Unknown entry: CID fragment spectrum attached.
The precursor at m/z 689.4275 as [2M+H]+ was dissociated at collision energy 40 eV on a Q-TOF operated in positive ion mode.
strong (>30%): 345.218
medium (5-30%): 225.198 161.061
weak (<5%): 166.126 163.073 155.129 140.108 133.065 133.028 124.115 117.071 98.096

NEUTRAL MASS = 344.2100
FORMULA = C20H28N2O3
GROUPS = amide; tertiary amine; benzene ring; piperidine; morpholine
SMILES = CC1CN(C2CCN(C(=O)c3ccccc3OC3CC3)CC2)CCO1
